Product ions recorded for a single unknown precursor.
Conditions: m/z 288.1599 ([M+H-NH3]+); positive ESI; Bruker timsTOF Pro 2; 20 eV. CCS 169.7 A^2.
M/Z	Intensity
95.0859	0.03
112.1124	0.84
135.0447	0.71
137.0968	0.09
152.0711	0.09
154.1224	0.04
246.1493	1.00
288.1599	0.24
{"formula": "C17H24N2O3", "smiles": "Cc1ccc(O)c(C(=O)NC(CC(N)=O)C2CCCCC2)c1"}
